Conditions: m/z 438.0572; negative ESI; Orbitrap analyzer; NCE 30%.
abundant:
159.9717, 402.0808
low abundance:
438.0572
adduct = [M+Cl]-
candidate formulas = C15H21N3O6S2 (+1.5 ppm), C17H23Cl2N3O2S (-2.5 ppm), C16H14F5N5S (-3.0 ppm), C14H17F4NO8 (-3.1 ppm), C13H18FN7O3S2 (-4.6 ppm); 94 CHNOPSFCl formulas within 5 ppm
formula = C17H23Cl2N3O2S
precursor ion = C17H23Cl3N3O2S-
fragments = 402.0808 C17H22Cl2N3O2S-
rdbe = 7
groups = tertiary amine; urea; thioether; benzene ring; morpholine; aryl chloride
smiles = O=C(NCC1(N2CCOCC2)CCSCC1)Nc1ccc(Cl)c(Cl)c1
